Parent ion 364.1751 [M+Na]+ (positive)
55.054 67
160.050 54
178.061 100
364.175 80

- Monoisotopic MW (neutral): 341.1852
- Give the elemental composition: C18H23N5O2
- Assigned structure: Cc1ccn2ncc(C(=O)N3CCCC(C(=O)NCC4CC4)C3)c2n1
- Instrument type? Orbitrap ID-X
- CE: 45% (normalized)
